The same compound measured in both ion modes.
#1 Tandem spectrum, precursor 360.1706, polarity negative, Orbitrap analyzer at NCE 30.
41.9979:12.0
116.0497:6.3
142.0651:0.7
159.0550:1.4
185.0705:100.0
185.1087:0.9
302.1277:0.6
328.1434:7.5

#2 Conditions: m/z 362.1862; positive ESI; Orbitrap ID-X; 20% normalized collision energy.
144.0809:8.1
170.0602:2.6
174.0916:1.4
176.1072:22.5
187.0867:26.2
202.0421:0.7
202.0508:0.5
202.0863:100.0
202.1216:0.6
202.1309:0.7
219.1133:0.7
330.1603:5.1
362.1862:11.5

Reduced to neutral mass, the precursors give 361.1779 from 360.1706 as [M-H]-; 361.1789 from 362.1862 as [M+H]+.
Question: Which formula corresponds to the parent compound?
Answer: C22H23N3O2
Question: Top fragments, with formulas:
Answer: from the [M-H]- precursor, 328.1434 C21H18N3O-, 185.0705 C11H9N2O-, 116.0497 C8H6N-, 41.9979 CNO-
Question: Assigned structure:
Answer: COCCn1c(C(=O)NCCc2c[nH]c3ccccc23)cc2ccccc21
